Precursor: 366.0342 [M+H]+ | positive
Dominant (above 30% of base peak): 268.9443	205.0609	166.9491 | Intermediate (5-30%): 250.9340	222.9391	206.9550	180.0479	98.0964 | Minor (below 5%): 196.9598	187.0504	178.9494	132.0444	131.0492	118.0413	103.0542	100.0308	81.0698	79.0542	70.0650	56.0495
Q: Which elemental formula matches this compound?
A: C16H16BrNO4
Q: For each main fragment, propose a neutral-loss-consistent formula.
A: 250.9340 C10H4BrO3+; 222.9391 C9H4BrO2+; 98.0964 C6H12N+
Q: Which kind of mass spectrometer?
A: Orbitrap ID-X
Q: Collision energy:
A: 60% (normalized)
